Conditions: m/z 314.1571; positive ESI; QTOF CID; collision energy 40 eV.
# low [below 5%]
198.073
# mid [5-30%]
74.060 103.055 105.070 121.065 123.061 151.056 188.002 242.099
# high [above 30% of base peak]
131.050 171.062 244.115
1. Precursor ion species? [M+H]+
2. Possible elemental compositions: C16H21F2NO3 (+2.8 ppm), C13H26Cl2FN3 (+3.3 ppm), C9H18F3N7O2 (+7.7 ppm), C15H23NO6 (-8.7 ppm); 27 CHNOPSFCl formulas within 10 ppm
3. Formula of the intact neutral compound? C16H21F2NO3
4. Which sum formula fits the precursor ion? C16H22F2NO3+
5. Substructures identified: tertiary amine, benzene ring, morpholine
6. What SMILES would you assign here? FC(F)Oc1cccc(C2CN(CC3CCOC3)CCO2)c1
7. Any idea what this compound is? 2-[3-(difluoromethoxy)phenyl]-4-[(oxolan-3-yl)methyl]morpholine
